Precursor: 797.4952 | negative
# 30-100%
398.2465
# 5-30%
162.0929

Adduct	[2M-H]-
Neutral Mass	399.2522
Formula	C23H33N3O3
Fragments	398.2465 C23H32N3O3-, 162.0929 C10H12NO-
Smiles	O=C(C1CCCCC1)N1CCC(NC(=O)N(Cc2cccc(O)c2)C2CC2)CC1
Name	1-(1-cyclohexanecarbonylpiperidin-4-yl)-3-cyclopropyl-3-[(3-hydroxyphenyl)methyl]urea
Instrument	Bruker timsTOF Pro 2
Collision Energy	stepped 20/40/60 eV
Ccs	282.2
